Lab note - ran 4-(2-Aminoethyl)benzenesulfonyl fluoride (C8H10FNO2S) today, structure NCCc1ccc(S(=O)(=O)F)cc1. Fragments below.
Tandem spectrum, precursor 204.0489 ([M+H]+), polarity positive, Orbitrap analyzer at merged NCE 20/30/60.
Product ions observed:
Big peaks	187.0228 [C8H8FO2S+], 104.0619 [C8H8+]
Mid-size peaks	204.0495 [C8H11FNO2S+], 103.0542 [C8H7+], 95.0490, 78.0462 [C6H6+]
Small peaks	167.0165 [C8H7O2S+], 121.0648, 92.0620 [C7H8+], 91.0541 [C7H7+], 77.0385 [C6H5+]
